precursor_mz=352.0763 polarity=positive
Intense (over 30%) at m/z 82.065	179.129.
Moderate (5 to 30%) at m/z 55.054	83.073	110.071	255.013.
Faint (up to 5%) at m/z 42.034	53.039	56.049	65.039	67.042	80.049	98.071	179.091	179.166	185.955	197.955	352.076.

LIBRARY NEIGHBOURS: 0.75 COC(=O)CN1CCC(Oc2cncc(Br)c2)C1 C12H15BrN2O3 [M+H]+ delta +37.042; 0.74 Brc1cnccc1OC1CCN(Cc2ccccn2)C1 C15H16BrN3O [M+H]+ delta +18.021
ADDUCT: [M+H]+
FORMULA: C14H18BrN5O
SMILES: Cc1nnc(CN2CCC(Oc3ccncc3Br)C2)n1C
INSTRUMENT: Orbitrap ID-X, MSn scans merged into one pseudo-MS2
COLLISION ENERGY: stepped or merged NCE 15/20/40/60
